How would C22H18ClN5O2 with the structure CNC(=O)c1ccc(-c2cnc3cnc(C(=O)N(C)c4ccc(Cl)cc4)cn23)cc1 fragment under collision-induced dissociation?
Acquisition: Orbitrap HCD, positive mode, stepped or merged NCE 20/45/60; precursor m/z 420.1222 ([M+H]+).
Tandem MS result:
strong (>30%): 194.0715 221.0586 269.1038 297.0986
medium (5-30%): 58.0288 193.0636 196.0871 220.0509 250.0852 251.0930 420.1223
weak (<5%): 208.0872
